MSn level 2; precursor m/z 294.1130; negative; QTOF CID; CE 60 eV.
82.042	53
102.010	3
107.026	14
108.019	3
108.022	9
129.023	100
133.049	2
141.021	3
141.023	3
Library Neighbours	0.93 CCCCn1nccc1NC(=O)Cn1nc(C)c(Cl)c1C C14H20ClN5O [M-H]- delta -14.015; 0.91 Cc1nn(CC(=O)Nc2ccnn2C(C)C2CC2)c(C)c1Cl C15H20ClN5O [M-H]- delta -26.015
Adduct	[M-H]-
Candidate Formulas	C13H18ClN5O (+1.0 ppm), C11H14FN7O2 (+3.3 ppm), C16H16F3NO (+6.4 ppm); 29 CHNOPSFCl formulas within 10 ppm
Formula	C13H18ClN5O
Fragments	129.023 C5H6ClN2-; 107.026 C5H3N2O-; 82.042 C3H4N3-
Name	2-(4-chloro-3,5-dimethyl-1H-pyrazol-1-yl)-N-[1-(propan-2-yl)-1H-pyrazol-5-yl]acetamide
Smiles	Cc1nn(CC(=O)Nc2ccnn2C(C)C)c(C)c1Cl
